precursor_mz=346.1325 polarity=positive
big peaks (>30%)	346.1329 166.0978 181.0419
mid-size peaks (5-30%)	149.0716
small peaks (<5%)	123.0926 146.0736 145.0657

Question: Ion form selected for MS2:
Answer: [M+H]+
Question: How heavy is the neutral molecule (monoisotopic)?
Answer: 345.1244
Question: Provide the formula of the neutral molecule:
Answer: C18H20ClN3O2
Question: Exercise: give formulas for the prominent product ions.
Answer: 181.0419 C10H10ClO+, 166.0978 C8H12N3O+, 149.0716 C8H9N2O+, 123.0926 C7H11N2+
Question: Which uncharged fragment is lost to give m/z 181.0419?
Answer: C8H11N3O
Question: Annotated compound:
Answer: N-(9-chloro-2,3,4,5-tetrahydro-1-benzoxepin-5-yl)-4H,5H,6H,7H-pyrazolo[1,5-a]pyridine-3-carboxamide
Question: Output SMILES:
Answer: O=C(NC1CCCOc2c(Cl)cccc21)c1cnn2c1CCCC2
Question: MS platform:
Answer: Bruker timsTOF Pro 2
Question: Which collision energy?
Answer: 20 eV
Question: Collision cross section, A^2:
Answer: 184.3
